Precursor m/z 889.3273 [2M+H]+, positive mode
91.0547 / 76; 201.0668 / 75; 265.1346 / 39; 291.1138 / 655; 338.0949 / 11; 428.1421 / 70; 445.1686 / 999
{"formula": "C25H21FN4O3", "smiles": "COc1cccc(-c2nn(Cc3ccccc3)cc2C(=O)Nc2ccc(F)c(C(N)=O)c2)c1", "name": "1-benzyl-N-(3-carbamoyl-4-fluorophenyl)-3-(3-methoxyphenyl)-1H-pyrazole-4-carboxamide", "instrument": "Bruker timsTOF Pro 2", "collision_energy": "stepped 20/40/60 eV", "ccs": "285.9"}
